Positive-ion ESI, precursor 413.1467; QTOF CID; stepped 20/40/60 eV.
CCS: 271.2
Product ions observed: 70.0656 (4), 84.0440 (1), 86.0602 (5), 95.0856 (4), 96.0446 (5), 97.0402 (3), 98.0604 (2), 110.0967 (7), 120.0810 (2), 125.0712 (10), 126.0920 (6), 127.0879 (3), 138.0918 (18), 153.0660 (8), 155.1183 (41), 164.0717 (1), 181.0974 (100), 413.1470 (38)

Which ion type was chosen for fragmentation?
[M+H]+
Neutral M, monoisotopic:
412.1392
Molecular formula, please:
C15H23F3N4O4S
What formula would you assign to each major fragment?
181.0974 C9H13N2O2+, 155.1183 C8H15N2O+, 153.0660 C7H9N2O2+, 138.0918 C8H12NO+, 126.0920 C7H12NO+, 125.0712 C6H9N2O+, 110.0967 C7H12N+, 86.0602 C4H8NO+
Notable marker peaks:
70.0656 = pyrrolinium (proline/pyrrolidine immonium)
Key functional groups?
lactam; sulfonamide; urea; piperidine; pyrrolidine; trifluoromethyl
Identify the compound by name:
2-oxo-N-(1-trifluoromethanesulfonylpiperidin-4-yl)-[1,3'-bipyrrolidine]-1'-carboxamide
What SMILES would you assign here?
O=C(NC1CCN(S(=O)(=O)C(F)(F)F)CC1)N1CCC(N2CCCC2=O)C1
